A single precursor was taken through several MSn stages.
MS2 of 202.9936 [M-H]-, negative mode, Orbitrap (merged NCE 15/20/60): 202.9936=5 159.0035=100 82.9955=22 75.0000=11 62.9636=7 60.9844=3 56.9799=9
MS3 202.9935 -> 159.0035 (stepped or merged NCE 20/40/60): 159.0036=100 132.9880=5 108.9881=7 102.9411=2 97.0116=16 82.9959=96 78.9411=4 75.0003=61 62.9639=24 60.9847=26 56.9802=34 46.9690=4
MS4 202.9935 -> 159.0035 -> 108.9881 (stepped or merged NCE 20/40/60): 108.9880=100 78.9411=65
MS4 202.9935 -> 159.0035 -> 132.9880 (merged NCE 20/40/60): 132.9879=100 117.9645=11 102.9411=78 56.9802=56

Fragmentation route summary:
C7H8O3PS- -(CO2)-> C6H8OPS- -(C4H2)-> C2H6OPS-
C7H8O3PS- -(CO2)-> C6H8OPS- -(C2H2)-> C4H6OPS-
Formula	C7H9O3PS
Smiles	CP(C)(=O)c1csc(C(=O)O)c1
